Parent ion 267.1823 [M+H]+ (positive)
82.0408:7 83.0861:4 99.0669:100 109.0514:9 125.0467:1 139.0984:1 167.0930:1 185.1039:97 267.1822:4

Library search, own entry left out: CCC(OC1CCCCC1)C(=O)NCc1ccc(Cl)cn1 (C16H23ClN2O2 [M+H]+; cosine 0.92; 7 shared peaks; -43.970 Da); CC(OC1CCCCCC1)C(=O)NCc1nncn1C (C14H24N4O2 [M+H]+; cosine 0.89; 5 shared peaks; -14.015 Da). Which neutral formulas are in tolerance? C13H22N4O2 (+2.8 ppm), C11H27N2O3P (-3.4 ppm), C12H26O6 (+7.8 ppm); 7 CHNOPSFCl formulas within 10 ppm. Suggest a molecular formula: C13H22N4O2. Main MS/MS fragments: 185.1039 C7H13N4O2+; 109.0514 C4H5N4+; 99.0669 C3H7N4+; 83.0861 C6H11+; 82.0408 C3H4N3+. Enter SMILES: CCC(OC1CCCCC1)C(=O)NCc1nnc[nH]1. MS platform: Bruker timsTOF Pro 2. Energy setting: 20 eV. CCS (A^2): 168.2.
